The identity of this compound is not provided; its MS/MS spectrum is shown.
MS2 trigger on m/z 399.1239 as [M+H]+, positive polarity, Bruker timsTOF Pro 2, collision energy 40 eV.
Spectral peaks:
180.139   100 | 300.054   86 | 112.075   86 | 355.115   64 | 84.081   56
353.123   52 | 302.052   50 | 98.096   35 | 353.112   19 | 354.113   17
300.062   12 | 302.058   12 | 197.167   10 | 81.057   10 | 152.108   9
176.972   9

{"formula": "C19H24Cl2N2O3", "smiles": "O=C(O)C(c1cccc(Cl)c1Cl)N1CCC(CN2CCCCC2=O)CC1"}
